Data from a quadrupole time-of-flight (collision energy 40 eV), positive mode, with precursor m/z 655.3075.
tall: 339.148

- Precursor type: [2M+Na]+
- Which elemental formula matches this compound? C18H21FN2O2
- Interpreted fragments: 339.148 C18H21FN2NaO2+
